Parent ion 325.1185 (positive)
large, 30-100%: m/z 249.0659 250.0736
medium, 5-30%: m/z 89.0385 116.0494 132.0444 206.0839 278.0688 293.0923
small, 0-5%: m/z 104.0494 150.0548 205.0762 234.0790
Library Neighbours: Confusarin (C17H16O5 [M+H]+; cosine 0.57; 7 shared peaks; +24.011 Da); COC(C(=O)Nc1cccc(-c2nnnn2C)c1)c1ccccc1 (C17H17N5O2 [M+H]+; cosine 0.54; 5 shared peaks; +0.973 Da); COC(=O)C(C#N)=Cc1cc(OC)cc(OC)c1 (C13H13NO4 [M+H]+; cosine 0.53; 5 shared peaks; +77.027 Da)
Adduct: [M+H]+
Neutral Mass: 324.1110
Formula: C18H16N2O4
Smiles: COC(=O)c1ncn(-c2ccc(OC)cc2)c1-c1ccccc1O
Instrument: Orbitrap ID-X
Collision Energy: NCE 60
